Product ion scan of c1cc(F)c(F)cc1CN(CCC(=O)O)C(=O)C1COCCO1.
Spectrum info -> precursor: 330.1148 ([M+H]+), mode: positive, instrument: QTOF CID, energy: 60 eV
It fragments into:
127.036 999 C7H5F2+
101.020 110
107.030 80
Collision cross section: 169.9
